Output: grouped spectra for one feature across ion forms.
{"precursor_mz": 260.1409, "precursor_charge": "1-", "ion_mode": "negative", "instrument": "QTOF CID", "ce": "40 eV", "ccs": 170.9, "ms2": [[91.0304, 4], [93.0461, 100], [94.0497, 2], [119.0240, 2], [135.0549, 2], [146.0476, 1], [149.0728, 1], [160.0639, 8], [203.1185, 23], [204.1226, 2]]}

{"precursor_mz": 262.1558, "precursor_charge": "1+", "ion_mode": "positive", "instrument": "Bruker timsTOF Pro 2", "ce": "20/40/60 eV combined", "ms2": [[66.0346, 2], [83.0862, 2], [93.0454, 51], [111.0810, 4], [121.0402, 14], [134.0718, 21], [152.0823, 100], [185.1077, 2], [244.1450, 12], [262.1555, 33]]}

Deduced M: 261.1482 from 260.1409 as [M-H]-; 261.1485 from 262.1558 as [M+H]+.
1. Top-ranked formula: C14H19N3O2
2. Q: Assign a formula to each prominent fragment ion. from the [M-H]- precursor, 203.1185 C12H15N2O-; 160.0639 C9H8N2O-; 93.0461 C5H5N2-; 91.0304 C5H3N2-
3. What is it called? N-methyl-6-[(1R,2R)-2-propylcyclopropaneamido]pyridine-2-carboxamide
4. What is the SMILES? CCCC1CC1C(=O)Nc1cccc(C(=O)NC)n1
